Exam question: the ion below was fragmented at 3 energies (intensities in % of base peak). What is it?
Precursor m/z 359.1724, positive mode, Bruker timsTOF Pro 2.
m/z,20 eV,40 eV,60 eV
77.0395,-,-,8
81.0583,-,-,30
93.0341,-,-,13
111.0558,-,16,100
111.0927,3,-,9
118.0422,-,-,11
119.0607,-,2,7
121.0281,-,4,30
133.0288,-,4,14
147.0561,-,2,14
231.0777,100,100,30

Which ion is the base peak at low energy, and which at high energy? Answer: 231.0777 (C12H11N2O3+) and 111.0558 (C5H7N2O+), respectively.
Adduct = [M+H]+
Fragments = 231.0777 C12H11N2O3+; 147.0561 C8H7N2O+; 133.0288 C8H5O2+; 121.0281 C7H5O2+; 111.0558 C5H7N2O+; 93.0341 C6H5O+; 81.0583 C5H7N+
Formula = C18H22N4O4
Smiles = CCc1nc(COc2ccc(C(=O)N3CCNC(=O)CC3C)cc2)no1
